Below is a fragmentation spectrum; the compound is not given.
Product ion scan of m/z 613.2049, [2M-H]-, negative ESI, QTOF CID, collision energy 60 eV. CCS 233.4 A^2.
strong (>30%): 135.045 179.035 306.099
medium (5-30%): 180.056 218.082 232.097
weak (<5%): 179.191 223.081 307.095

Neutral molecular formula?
C15H17NO6
Determine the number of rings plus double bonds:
8
Notes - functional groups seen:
carboxylic acid; amide; benzene ring; morpholine
Give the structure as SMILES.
O=C(O)CC1CN(C(=O)c2cccc3c2OCCO3)CCO1
